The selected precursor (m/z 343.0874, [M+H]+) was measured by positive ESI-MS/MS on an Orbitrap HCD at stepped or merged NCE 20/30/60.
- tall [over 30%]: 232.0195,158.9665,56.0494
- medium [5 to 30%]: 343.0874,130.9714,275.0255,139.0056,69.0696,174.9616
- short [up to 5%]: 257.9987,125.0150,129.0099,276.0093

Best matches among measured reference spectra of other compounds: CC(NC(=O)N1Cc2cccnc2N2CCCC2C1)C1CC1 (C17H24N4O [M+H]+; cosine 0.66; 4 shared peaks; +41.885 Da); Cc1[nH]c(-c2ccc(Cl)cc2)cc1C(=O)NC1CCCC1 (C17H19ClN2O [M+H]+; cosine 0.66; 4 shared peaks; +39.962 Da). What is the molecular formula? C15H19ClN2O3S. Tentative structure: O=C(NC1CCCC1)N1CC(S(=O)(=O)c2ccc(Cl)cc2)C1.
